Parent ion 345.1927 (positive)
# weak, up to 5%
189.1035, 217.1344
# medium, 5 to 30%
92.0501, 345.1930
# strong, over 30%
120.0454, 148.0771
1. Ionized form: [M+H]+
2. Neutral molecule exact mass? 344.1848
3. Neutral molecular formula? C18H24N4O3
4. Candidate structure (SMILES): CCn1cc(OC2COCC2NC(=O)c2cc[nH]c2C2CCC2)cn1
5. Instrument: Bruker timsTOF Pro 2
6. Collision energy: stepped 20/40/60 eV
7. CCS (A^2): 180.7
